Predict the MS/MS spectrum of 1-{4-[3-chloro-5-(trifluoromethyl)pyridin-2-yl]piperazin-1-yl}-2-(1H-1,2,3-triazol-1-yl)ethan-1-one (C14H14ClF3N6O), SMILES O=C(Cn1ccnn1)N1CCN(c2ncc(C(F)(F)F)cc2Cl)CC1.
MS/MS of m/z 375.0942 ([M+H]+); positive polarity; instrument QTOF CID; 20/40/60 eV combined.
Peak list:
m/z 179.983 [43], 209.010 [23], 221.009 [36], 223.025 [100], 235.025 [26], 249.041 [37], 250.037 [23], 263.043 [19], 264.051 [43], 278.067 [40], 347.089 [71], 355.088 [46], 375.094 [20]
Collision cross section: 176.2
